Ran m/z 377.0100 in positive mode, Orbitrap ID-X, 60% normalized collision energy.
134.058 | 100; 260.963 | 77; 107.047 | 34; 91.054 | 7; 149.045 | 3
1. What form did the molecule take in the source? [M+H]+
2. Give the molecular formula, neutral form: C11H13IN4O3
3. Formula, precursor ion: C11H14IN4O3+
4. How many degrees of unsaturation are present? 7
5. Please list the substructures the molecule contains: alcohol; pyrimidine
6. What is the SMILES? Nc1ncnc2c1c(I)cn2C1CC(O)C(CO)O1
